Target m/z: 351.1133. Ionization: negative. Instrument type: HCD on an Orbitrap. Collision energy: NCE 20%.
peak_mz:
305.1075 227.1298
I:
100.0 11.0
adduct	[M+HCOO]-
neutral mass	306.1150
formula	C14H18N4O2S
precursor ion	C15H19N4O4S-
fragments	305.1075 C14H17N4O2S-, 227.1298 C13H15N4-
smiles	CS(=O)(=O)N1CCC(CNc2ncnc3ccccc23)C1
